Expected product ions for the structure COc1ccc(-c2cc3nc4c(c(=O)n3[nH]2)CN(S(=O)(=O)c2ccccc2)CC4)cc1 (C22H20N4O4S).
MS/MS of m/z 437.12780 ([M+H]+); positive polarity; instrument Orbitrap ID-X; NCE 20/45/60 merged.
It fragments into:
96.04380 (4), 135.04373 (5), 173.07056 (6), 189.06564 (4), 225.08934 (2), 226.09705 (3, C13H12N3O+), 240.11267 (8, C14H14N3O+), 253.08411 (3), 267.09997 (9), 268.10792 (93, C15H14N3O2+), 269.11554 (8), 280.10778 (7, C16H14N3O2+), 295.11899 (12, C16H15N4O2+), 296.12655 (3), 437.12754 (100, C22H21N4O4S+)
